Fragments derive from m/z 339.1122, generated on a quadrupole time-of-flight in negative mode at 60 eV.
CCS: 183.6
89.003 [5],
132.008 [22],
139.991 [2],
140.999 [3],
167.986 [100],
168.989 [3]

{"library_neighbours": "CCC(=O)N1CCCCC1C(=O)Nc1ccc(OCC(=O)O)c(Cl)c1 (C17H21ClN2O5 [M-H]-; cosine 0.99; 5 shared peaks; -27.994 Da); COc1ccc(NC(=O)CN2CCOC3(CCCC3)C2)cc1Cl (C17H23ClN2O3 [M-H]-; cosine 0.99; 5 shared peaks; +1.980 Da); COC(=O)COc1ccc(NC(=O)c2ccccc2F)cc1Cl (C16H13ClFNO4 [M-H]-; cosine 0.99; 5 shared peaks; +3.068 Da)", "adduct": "[M-H]-", "neutral_mass": "340.1190", "formula": "C16H21ClN2O4", "fragments": "167.986 C7H3ClNO2-, 132.008 C7H2NO2-, 89.003 C6HO-", "smiles": "COc1ccc(NC(=O)CN2CCOC3COCCC32)cc1Cl"}
